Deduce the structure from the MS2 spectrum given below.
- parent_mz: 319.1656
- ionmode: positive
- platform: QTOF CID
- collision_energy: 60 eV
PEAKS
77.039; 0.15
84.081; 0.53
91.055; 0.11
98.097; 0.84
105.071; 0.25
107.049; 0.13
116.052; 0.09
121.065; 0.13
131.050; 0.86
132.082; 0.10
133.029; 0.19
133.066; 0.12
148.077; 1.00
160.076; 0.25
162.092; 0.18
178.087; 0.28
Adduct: [M+H]+
Neutral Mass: 318.1580
Formula: C17H22N2O4
Groups: carboxylic acid, amide, tertiary amine, benzene ring, piperidine
Smiles: O=C(O)C1c2ccccc2OCCN1CC(=O)N1CCCCC1
